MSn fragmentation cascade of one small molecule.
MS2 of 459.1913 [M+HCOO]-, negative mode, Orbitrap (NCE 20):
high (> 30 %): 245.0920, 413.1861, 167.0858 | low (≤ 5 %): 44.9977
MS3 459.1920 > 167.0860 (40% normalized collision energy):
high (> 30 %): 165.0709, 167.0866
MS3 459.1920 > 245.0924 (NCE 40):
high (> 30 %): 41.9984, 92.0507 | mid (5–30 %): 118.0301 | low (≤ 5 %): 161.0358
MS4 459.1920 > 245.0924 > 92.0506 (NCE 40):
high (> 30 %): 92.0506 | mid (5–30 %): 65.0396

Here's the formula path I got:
C27H27N2O5- -(C14H16N2O5)-> C13H11-
C27H27N2O5- -(C14H14O2)-> C13H13N2O3- -(C7H7NO3)-> C6H6N-
Question: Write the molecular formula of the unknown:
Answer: C26H26N2O3
Question: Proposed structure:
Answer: c1ccc(C(C(=O)Nc2cccc(C(=O)NCC3CCCO3)c2)c2ccccc2)cc1
